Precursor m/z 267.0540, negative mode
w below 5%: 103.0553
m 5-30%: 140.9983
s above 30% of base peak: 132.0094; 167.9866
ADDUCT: [M-H]-
FORMULA: C12H13ClN2O3
SMILES: COc1ccc(Cl)cc1NC(=O)C1CCC(=O)N1
INSTRUMENT: Bruker timsTOF Pro 2
COLLISION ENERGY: 60 eV
CCS: 159.1
